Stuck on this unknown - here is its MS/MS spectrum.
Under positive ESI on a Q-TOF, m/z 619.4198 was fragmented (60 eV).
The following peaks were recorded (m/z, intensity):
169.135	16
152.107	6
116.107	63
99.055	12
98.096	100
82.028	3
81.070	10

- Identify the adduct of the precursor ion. [2M+H]+
- Formula: C16H27N3O3
- functional_groups: alcohol; urea
- Structure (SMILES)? CCC(CC)c1cc(CNC(=O)NC2CCCCC2O)on1
